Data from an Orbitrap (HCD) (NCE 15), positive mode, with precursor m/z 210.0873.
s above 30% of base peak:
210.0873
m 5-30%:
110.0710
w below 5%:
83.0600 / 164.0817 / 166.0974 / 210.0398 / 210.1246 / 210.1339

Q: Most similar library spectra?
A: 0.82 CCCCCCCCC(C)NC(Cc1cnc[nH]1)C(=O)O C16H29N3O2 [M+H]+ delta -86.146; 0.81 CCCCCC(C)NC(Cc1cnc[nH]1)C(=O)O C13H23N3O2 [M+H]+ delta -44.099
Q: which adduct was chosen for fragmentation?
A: [M+H]+
Q: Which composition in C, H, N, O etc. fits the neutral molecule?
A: C9H11N3O3
Q: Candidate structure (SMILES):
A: Cn1cc(N2CC(C(=O)O)CC2=O)cn1
